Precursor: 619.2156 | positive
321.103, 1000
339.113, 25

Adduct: [2M+Na]+
Neutral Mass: 298.1129
Formula: C14H16F2N2O3
Precursor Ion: C28H32F4N4NaO6+
Instrument: Bruker timsTOF Pro 2
Collision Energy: 20/40/60 eV combined
Ccs: 249.2
